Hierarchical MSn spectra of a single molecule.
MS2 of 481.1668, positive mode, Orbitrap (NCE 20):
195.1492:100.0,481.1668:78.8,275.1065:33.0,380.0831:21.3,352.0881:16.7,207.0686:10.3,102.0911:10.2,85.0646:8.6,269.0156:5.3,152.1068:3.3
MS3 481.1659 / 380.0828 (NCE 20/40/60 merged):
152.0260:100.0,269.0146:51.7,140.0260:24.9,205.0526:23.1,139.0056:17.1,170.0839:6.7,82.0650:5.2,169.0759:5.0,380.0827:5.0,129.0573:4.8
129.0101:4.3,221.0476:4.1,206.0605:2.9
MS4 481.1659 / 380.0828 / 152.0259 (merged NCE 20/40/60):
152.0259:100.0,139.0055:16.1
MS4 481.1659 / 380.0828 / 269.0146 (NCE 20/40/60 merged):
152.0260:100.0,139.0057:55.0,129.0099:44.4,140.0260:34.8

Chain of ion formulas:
C22H30ClN4O4S+, minus C5H11NO gives C17H19ClN3O3S+, minus C6H9NO gives C11H10ClN2O2S+
Ion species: [M+H]+
Formula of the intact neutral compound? C22H29ClN4O4S
Top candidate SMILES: Cc1nn(-c2ccc(Cl)cc2)c(C)c1S(=O)(=O)N1CCC(C(=O)NCC2CCCO2)CC1
Best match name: 1-{[1-(4-CHLOROPHENYL)-3,5-DIMETHYL-1H-PYRAZOL-4-YL]SULFONYL}-N-[(OXOLAN-2-YL)METHYL]PIPERIDINE-4-CARBOXAMIDE
